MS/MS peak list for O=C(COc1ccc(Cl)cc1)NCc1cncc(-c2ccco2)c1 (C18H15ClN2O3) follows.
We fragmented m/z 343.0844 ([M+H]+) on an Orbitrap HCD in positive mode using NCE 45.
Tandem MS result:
158.060=9.1
159.068=42.9
173.071=100.0
186.055=11.0
215.082=5.3
216.089=7.4
343.084=4.9
